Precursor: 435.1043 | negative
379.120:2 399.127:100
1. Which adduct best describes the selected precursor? [M+Cl]-
2. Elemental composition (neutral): C20H18F2N4O3
3. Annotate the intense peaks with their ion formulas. 399.127 C20H17F2N4O3-
4. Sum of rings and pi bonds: 13
5. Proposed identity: N-(2,4-DIFLUOROPHENYL)-2-[3-(MORPHOLINE-4-CARBONYL)-1H-INDAZOL-1-YL]ACETAMIDE
6. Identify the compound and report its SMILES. Fc1ccc(NC(=O)Cn2nc(C(=O)N3CCOCC3)c3ccccc32)c(F)c1
7. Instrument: Orbitrap ID-X
8. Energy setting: NCE 15%
